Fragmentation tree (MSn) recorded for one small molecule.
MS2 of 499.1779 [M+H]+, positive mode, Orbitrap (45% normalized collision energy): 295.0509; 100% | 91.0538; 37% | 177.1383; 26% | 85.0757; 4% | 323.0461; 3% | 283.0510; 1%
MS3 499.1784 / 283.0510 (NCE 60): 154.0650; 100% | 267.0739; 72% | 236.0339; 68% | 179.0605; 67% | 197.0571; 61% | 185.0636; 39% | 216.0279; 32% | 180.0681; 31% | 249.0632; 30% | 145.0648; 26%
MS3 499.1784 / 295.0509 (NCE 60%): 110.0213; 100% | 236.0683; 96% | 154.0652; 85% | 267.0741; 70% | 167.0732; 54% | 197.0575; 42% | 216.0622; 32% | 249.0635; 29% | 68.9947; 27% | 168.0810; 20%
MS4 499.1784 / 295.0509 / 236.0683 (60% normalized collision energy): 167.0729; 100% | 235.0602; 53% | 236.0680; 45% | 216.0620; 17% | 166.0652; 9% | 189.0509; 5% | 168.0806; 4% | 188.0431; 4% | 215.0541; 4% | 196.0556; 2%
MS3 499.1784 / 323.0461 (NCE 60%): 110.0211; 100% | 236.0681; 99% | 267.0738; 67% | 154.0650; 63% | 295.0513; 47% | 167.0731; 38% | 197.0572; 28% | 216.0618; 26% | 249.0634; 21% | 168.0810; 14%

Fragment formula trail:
C26H26F3N4OS+, minus C13H16N2O gives C13H10F3N2S+
C26H26F3N4OS+, minus C12H16N2O gives C14H10F3N2S+, minus CHNS gives C13H9F3N+
C26H26F3N4OS+, minus C11H16N2 gives C15H10F3N2OS+
1. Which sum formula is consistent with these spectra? C26H25F3N4OS
2. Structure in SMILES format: O=C(CSc1nc2c(c(C(F)(F)F)n1)CCc1ccccc1-2)N1CCN(Cc2ccccc2)CC1
3. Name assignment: 1-(4-benzylpiperazin-1-yl)-2-[[4-(trifluoromethyl)-5,6-dihydrobenzo[h]quinazolin-2-yl]sulfanyl]ethanone
